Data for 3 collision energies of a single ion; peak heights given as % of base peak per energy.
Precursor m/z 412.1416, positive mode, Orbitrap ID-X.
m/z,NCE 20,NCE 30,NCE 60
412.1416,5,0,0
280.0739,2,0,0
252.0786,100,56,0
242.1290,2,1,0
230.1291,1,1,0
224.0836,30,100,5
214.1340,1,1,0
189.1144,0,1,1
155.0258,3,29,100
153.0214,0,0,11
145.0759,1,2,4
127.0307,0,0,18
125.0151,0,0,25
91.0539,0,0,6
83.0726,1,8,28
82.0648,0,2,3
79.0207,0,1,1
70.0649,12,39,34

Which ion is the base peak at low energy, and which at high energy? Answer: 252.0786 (C13H15ClNO2+) and 155.0258 (C8H8ClO+), respectively.
Q: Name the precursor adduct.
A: [M+H]+
Q: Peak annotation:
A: 252.0786 C13H15ClNO2+, 224.0836 C12H15ClNO+, 155.0258 C8H8ClO+, 127.0307 C7H8Cl+, 125.0151 C7H6Cl+, 83.0726 C5H9N+, 70.0649 C4H8N+
Q: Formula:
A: C22H22ClN3O3
Q: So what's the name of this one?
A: 2-(4-CHLORO-2-METHYLPHENOXY)-1-{2-[3-(3-METHYLPHENYL)-1,2,4-OXADIAZOL-5-YL]PYRROLIDIN-1-YL}ETHAN-1-ONE
Q: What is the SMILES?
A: Cc1cccc(-c2noc(C3CCCN3C(=O)COc3ccc(Cl)cc3C)n2)c1
